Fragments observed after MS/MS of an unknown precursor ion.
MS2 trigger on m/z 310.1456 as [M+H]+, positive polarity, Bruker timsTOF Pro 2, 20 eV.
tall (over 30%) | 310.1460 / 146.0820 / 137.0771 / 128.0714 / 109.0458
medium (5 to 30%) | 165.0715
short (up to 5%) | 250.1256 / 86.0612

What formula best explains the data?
C16H20FNO4
Write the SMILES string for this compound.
O=C(C(C)Cc1ccccc1F)N1CCOC(CC(=O)O)C1
